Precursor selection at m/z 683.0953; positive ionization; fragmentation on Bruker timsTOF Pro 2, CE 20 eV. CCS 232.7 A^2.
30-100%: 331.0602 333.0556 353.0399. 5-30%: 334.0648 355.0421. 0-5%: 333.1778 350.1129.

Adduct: [2M+Na]+
Neutral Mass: 330.0520
Formula: C15H11ClN4O3
Rdbe: 12
